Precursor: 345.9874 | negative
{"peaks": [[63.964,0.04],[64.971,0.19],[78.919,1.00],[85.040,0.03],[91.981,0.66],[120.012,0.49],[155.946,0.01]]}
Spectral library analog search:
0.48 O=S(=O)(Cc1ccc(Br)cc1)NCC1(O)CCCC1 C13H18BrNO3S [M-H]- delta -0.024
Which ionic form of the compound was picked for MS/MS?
[M-H]-
What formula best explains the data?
C11H14BrN3O3S
Major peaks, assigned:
120.012 C3H6NO2S-, 91.981 CH2NO2S-, 78.919 Br-, 64.971 HO2S-, 63.964 O2S-
Which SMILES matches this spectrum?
O=C(NCCN1CCCS1(=O)=O)c1cncc(Br)c1
MS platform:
Bruker timsTOF Pro 2
CE:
60 eV
Collision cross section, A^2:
167.6
